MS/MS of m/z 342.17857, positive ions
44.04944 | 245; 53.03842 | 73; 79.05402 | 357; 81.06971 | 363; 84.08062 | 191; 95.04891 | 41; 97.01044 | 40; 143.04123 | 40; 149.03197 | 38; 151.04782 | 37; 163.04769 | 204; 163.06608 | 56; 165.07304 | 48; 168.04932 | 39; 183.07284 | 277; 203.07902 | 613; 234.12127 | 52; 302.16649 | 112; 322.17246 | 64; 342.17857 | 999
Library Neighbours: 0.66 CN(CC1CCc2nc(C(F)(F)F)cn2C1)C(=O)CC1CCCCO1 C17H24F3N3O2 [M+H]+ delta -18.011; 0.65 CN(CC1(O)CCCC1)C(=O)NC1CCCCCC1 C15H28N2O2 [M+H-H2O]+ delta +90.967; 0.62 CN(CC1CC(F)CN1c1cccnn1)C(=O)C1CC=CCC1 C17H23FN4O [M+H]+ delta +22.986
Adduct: [M+H]+
Formula: C17H22F3N3O
Precursor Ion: C17H23F3N3O+
Fragments: 203.07902 C9H10F3N2+; 81.06971 C6H9+; 79.05402 C6H7+
Smiles: C(C1CCc2nc(C(F)(F)F)cn2C1)N(C)C(=O)CCCCC#C
Instrument: Orbitrap ID-X
Collision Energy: merged NCE 20/45/60
